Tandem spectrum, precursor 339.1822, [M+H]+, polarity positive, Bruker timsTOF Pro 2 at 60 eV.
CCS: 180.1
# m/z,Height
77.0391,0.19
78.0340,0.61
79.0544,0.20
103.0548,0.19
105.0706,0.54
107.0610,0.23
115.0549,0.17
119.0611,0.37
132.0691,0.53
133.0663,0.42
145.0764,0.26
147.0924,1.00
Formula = C19H22N4O2
Groups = alcohol, aniline nitrogen, urea, benzene ring, pyridine, pyrrolidine
Smiles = O=C(NC1CCN(c2ccccn2)C1)NC1c2ccccc2CC1O
